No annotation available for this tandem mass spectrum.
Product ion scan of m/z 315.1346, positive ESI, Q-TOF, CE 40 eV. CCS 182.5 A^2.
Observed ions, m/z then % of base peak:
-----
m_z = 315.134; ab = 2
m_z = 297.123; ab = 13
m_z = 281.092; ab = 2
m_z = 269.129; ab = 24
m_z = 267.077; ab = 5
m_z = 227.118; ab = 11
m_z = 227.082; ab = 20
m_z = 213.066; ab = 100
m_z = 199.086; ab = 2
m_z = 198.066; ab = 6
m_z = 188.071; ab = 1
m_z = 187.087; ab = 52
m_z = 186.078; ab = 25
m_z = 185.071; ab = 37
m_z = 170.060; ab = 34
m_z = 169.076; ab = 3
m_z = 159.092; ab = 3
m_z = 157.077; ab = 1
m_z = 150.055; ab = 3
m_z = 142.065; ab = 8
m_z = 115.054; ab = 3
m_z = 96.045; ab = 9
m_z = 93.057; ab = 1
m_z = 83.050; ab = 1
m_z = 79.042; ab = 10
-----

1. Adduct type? [M+H]+
2. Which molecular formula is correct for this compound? C17H18N2O4
3. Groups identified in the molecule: carboxylic acid, amide, benzene ring, pyridine
4. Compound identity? 2,2-dimethyl-3-{[3-(pyridin-4-yloxy)phenyl]carbamoyl}propanoic acid
5. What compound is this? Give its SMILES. CC(C)(CC(=O)Nc1cccc(Oc2ccncc2)c1)C(=O)O
